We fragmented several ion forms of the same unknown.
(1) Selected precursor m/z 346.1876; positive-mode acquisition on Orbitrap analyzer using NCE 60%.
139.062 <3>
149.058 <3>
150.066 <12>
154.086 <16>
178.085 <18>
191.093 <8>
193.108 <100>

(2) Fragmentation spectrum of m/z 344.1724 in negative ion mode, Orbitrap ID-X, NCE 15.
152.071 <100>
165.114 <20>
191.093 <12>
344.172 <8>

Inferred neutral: 345.1803 from 346.1876 as [M+H]+; 345.1797 from 344.1724 as [M-H]-
Formula	C17H23N5O3
Fragments	from the [M+H]+ precursor, 193.108 C9H13N4O+; 191.093 C9H11N4O+; 178.085 C8H10N4O+; 154.086 C8H12NO2+; 150.066 C7H8N3O+
Smiles	n1c(N(C)C)nc(C)c(NC(=O)Nc2cc(OC)cc(OC)c2)c1C
